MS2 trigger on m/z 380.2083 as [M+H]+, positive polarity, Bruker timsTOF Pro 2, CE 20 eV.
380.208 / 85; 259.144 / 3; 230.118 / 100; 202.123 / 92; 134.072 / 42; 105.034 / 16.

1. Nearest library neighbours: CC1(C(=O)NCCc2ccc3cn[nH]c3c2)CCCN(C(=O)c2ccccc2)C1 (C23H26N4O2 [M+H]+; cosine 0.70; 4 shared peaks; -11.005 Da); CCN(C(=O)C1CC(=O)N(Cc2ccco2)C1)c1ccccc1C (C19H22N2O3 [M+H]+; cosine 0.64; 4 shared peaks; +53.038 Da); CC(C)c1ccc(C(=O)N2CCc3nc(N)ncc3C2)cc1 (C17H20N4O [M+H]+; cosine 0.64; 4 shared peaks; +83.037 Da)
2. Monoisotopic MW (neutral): 379.2008
3. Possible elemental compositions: C21H25N5O2 (+0.5 ppm), C17H30FNO7 (+1.0 ppm), C20H29NO6 (+4.1 ppm), C13H26FN7O5 (+8.1 ppm); 43 CHNOPSFCl formulas within 10 ppm
4. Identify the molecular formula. C21H25N5O2
5. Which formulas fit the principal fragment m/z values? 230.118 C14H16NO2+, 202.123 C13H16NO+, 134.072 C7H8N3+
6. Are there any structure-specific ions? 105.034 = benzoyl
7. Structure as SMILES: CC1(C(=O)N2CCc3nc(N)ncc3C2)CCCN(C(=O)c2ccccc2)C1
